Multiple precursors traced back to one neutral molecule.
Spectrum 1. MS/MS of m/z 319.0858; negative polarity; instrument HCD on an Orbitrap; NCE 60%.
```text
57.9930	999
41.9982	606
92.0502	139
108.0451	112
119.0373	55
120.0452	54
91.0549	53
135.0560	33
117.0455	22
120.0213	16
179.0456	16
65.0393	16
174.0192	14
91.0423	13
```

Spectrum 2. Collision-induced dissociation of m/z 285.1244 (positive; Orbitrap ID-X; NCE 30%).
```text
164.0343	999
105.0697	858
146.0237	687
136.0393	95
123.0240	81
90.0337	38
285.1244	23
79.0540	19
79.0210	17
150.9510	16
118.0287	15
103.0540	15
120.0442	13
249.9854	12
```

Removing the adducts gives 284.1164 from 319.0858 as [M+Cl]-; 284.1171 from 285.1244 as [M+H]+.
Determine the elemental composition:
C16H16N2O3
Label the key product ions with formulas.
from the [M+Cl]- precursor, 120.0452 C7H6NO-, 108.0451 C6H6NO-, 92.0502 C6H6N-, 57.9930 CNO2-, 41.9982 CNO-
Structural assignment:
O=C(NO)c1cccc(C(=O)NCCc2ccccc2)c1
